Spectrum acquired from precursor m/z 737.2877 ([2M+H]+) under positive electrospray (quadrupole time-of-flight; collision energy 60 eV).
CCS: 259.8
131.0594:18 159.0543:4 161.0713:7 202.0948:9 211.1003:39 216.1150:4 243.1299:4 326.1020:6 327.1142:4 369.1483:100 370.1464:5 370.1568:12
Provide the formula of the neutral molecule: C20H21ClN4O. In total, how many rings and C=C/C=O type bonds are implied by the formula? 12. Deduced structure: O=C(Cc1c[nH]c2ncccc12)N1CCCN(c2ccccc2Cl)CC1. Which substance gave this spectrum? 1-[4-(2-chlorophenyl)-1,4-diazepan-1-yl]-2-{1H-pyrrolo[2,3-b]pyridin-3-yl}ethan-1-one.
